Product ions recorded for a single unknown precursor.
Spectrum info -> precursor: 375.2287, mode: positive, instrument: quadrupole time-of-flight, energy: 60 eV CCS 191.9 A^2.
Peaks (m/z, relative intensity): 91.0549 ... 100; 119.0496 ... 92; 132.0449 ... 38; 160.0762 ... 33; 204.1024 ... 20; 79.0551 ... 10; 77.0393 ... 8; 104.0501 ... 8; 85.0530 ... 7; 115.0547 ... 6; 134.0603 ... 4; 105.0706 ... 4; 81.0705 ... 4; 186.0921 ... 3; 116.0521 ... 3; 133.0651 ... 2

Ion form [M+H]+; neutral M computed as 375.2287 - 1.0073 = 374.2214.
Candidates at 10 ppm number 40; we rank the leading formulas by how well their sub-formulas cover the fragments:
C21H30N2O4 +2.3 ppm, 99%
C19H27FN6O -4.3 ppm, 99%
C17H26N8O2 +9.5 ppm, 99%
C21H31ClN4 -6.1 ppm, 91%
Both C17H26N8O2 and C21H30N2O4 rationalize the MS/MS pattern to the same extent, and the correct formula is C21H30N2O4 (+2.3 ppm, RDBE 8).
Proposed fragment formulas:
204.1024 C12H14NO2+, loss of C9H17NO2
160.0762 C10H10NO+, loss of C11H21NO3
132.0449 C8H6NO+, loss of C13H25NO3
119.0496 C8H7O+, loss of C13H24N2O3
91.0549 C7H7+, loss of C14H24N2O4; benzyl/tropylium
Our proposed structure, COC1CCC2OCCN(C(=O)c3ccccc3CN3CCOCC3)C2C1, matches the formula C21H30N2O4.
